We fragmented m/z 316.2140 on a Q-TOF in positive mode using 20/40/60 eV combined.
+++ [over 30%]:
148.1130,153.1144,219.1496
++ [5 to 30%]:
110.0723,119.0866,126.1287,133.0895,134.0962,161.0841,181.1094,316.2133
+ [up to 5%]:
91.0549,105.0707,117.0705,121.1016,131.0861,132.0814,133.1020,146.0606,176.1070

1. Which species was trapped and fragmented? [M+H]+
2. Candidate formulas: C9H27ClFN9 (+1.7 ppm), C17H25N5O (+2.6 ppm), C16H30ClN3O (-3.2 ppm), C17H33NS2 (+4.1 ppm), C16H29NO5 (+6.8 ppm); 10 CHNOPSFCl formulas within 10 ppm
3. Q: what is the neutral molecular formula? C17H25N5O
4. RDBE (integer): 8
5. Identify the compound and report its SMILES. Cc1cc(C)c(NC(=O)CN(C)Cc2nnc(C)n2C)c(C)c1
